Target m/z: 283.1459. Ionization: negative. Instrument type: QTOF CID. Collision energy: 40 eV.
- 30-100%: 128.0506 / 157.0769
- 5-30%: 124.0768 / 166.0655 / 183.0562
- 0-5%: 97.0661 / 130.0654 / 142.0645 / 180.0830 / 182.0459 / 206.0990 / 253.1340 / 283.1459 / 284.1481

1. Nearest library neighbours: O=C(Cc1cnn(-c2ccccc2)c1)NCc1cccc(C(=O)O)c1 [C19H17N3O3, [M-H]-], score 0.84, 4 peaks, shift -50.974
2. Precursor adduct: [M-H]-
3. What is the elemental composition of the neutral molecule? C17H20N2O2
4. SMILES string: n1cc(CNC(=O)C2CCOC2CC)cc2ccccc12
